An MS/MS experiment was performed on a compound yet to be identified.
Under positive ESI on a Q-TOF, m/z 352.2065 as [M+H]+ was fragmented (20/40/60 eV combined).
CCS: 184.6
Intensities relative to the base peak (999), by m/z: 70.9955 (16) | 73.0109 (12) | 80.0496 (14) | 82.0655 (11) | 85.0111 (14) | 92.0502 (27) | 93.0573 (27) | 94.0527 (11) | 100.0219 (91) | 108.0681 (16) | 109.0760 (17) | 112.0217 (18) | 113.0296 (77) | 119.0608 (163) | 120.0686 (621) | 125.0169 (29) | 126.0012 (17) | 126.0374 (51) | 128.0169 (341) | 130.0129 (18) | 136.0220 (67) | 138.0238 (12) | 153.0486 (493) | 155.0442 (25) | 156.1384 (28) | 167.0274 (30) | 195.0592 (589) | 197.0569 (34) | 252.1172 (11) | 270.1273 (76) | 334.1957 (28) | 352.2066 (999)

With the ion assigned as [M+H]+, the free molecule has mass 352.2065 - 1.0073 = 351.1992.
Candidates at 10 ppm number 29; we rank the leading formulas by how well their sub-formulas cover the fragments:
C18H29N3O2S +3.3 ppm, 96%
C11H26FN9OS +7.7 ppm, 67%
C13H27F2N7S -7.0 ppm, 51%
C13H30ClN7S +5.8 ppm, 47%
Top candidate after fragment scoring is C18H29N3O2S at +3.3 ppm with RDBE 6.
Major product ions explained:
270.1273 C12H20N3O2S+, loss of C6H10
195.0592 C9H11N2OS+, loss of C9H19NO
153.0486 C7H9N2S+, loss of C11H21NO2
136.0220 C7H6NS+, loss of C11H24N2O2
100.0219 C4H6NS+, loss of C14H24N2O2
These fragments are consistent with N-(4-{[cyclohexyl(2-hydroxypropyl)amino]methyl}-1,3-thiazol-2-yl)-N-cyclopropylacetamide, C18H29N3O2S (CC(O)CN(Cc1csc(N(C(C)=O)C2CC2)n1)C1CCCCC1).
